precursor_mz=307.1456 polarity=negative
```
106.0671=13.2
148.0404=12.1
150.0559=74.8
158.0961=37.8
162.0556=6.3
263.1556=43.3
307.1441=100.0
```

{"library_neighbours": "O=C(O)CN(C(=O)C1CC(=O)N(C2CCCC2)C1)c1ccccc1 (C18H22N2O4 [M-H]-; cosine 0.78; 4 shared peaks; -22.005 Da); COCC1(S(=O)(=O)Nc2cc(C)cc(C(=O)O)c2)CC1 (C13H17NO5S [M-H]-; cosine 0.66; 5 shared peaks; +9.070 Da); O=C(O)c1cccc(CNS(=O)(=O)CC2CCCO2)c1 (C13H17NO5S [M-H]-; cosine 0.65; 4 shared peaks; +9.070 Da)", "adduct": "[M-H]-", "candidate_formulas": "C19H20N2O2 (+1.3 ppm), C14H23F3N2S (-1.7 ppm), C12H17FN8O (+6.3 ppm), C14H26FO4P (-7.8 ppm); 26 CHNOPSFCl formulas within 10 ppm", "formula": "C19H20N2O2", "precursor_ion": "C19H19N2O2-", "neutral_losses": "CO2 (carbon dioxide) to 263.1556", "smiles": "Cc1cc(C)c2cc(CNCc3ccc(C(=O)O)cc3)[nH]c2c1", "instrument": "Bruker timsTOF Pro 2", "collision_energy": "20 eV", "ccs": "185.6"}
